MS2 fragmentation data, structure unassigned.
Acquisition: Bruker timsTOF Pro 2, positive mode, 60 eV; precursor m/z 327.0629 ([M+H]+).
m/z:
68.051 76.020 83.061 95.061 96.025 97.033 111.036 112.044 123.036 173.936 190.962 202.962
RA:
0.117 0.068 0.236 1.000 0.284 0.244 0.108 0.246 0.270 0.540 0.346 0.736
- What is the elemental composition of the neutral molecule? C13H16BrFN4
- Resolved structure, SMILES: Cc1nn(C(C)C)cc1CNc1ncc(F)cc1Br
